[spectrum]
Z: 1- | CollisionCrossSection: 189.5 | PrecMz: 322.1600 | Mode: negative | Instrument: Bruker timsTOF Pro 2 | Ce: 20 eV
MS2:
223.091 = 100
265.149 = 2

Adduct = [M-H]-
Neutral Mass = 323.1667
Formula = C16H25N3O2S
Fragments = 223.091 C11H15N2OS-
Smiles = c1(NC(=O)CC2CCCN(C(=O)NCC(C)C)C2)ccsc1
